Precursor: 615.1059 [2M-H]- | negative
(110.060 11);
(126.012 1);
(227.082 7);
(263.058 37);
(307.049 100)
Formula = C14H13ClN2O4
Fragments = 307.049 C14H12ClN2O4-, 263.058 C13H12ClN2O2-, 227.082 C13H11N2O2-, 110.060 C6H8NO-
Groups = carboxylic acid, amide, benzene ring, aryl chloride
Smiles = Cc1noc(C)c1CC(=O)Nc1cc(Cl)cc(C(=O)O)c1
Instrument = Bruker timsTOF Pro 2
Collision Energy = stepped 20/40/60 eV
Ccs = 255.8
